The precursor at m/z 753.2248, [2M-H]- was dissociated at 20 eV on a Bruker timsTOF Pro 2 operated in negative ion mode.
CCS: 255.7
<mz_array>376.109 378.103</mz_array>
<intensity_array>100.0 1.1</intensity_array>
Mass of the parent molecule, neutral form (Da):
377.1158
Based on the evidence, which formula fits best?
C16H19N5O4S
Precursor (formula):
C32H37N10O8S2-
For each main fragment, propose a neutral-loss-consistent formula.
376.109 C16H18N5O4S-
